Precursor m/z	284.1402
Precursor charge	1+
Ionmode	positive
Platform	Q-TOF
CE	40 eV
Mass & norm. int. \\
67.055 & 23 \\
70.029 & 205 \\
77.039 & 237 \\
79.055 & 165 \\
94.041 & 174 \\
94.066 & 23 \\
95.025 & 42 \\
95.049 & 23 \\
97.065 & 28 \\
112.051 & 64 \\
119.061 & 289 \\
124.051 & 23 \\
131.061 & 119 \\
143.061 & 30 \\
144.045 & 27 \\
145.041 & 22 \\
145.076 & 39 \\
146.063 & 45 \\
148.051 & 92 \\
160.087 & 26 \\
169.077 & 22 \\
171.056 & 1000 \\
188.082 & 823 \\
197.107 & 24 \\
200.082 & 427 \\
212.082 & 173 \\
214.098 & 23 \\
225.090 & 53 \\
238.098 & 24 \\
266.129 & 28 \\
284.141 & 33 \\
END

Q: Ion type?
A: [M+H]+
Q: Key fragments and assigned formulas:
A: 212.082 C12H10N3O+, 200.082 C11H10N3O+, 188.082 C10H10N3O+, 171.056 C10H7N2O+, 131.061 C8H7N2+, 94.041 C4H4N3+, 79.055 C6H7+, 77.039 C6H5+
Q: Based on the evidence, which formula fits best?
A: C16H17N3O2
Q: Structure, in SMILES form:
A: OCC1C2CN(c3nccc(Oc4ccccc4)n3)CC12
